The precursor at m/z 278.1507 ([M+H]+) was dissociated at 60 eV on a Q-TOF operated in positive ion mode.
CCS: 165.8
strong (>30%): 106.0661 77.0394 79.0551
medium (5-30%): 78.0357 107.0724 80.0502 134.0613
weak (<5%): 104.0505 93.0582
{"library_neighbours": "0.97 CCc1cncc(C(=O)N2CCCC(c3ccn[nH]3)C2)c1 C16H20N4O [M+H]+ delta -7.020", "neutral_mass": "277.1426", "formula": "C14H19N3O3", "fragments": "106.0661 C7H8N+; 78.0357 C5H4N+; 77.0394 C6H5+", "smiles": "CCc1cncc(C(=O)N2CC(OC)CC2C(N)=O)c1"}
